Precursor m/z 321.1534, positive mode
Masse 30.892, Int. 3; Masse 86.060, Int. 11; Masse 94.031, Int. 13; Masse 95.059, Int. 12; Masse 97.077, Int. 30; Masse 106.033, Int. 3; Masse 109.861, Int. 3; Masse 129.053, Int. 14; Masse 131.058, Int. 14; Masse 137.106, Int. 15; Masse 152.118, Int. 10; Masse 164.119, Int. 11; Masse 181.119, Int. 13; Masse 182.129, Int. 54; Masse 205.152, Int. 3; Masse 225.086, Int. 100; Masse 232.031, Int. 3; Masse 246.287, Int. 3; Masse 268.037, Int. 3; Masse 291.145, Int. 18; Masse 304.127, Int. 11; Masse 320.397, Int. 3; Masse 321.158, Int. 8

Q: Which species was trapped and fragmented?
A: [M+H]+
Q: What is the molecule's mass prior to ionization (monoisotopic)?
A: 320.1460
Q: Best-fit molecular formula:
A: C13H19F3N4O2
Q: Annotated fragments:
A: 291.145 C12H18F3N4O+; 225.086 C8H12F3N2O2+; 182.129 C9H16N3O+; 97.077 C5H9N2+; 95.059 C5H7N2+
Q: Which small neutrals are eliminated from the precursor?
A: CH2O (formaldehyde) to 291.145
Q: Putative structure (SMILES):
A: Cc1c(C2OCCC2NC(=O)NC(C)C(F)(F)F)cnn1C
Q: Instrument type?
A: Bruker timsTOF Pro 2
Q: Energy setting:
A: 20/40/60 eV combined
Q: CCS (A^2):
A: 163.6
